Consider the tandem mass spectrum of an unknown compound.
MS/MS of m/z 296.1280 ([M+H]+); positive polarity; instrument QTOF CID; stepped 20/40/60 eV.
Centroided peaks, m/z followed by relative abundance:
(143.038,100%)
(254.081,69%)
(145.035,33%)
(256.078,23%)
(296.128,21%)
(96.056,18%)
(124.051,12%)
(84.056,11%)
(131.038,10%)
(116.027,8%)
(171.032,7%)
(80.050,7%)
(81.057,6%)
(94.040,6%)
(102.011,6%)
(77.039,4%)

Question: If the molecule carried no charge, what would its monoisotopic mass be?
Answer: 295.1200
Question: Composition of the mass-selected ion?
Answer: C13H19ClN5O+
Question: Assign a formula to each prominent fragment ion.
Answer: 254.081 C10H13ClN5O+; 143.038 C6H8ClN2+; 124.051 C5H6N3O+; 96.056 C4H6N3+; 84.056 C3H6N3+
Question: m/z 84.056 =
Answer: C3H6N3+
Question: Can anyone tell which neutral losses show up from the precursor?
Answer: C3H6 (propene) to 254.081
Question: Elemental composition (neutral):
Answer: C13H18ClN5O
Question: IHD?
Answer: 7
Question: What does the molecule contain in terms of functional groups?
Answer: amide; pyrazole; aryl chloride
Question: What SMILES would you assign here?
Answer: Cc1nn(CC(=O)Nc2ccnn2C(C)C)c(C)c1Cl
